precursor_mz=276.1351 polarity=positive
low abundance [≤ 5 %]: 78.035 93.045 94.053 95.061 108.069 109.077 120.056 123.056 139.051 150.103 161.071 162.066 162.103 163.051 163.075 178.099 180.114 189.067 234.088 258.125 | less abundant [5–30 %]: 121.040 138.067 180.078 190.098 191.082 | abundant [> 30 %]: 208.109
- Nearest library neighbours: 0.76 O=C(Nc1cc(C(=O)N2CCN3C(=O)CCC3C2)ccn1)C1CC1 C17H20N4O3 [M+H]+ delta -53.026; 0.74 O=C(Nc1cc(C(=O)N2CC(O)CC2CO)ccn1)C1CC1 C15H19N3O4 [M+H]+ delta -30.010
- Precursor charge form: [M+H]+
- What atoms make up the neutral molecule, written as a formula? C14H17N3O3
- Please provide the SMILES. O=C(NC1CCOC1)c1ccnc(NC(=O)C2CC2)c1
- Instrument: Bruker timsTOF Pro 2
- Energy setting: 40 eV
- Collision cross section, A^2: 171.5
